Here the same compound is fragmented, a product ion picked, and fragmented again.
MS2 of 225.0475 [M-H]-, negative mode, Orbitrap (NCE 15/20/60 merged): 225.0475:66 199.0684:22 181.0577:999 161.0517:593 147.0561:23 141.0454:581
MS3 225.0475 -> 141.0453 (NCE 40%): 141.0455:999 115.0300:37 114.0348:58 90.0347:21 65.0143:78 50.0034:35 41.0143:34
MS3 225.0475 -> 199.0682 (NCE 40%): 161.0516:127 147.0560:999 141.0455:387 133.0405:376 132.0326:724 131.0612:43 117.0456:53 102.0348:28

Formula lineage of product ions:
C10H7F2N2O2- -(CH2F2O2)-> C9H5N2-
FORMULA	C10H8F2N2O2
SMILES	Cn1c(C(F)(F)C(=O)O)nc2ccccc21
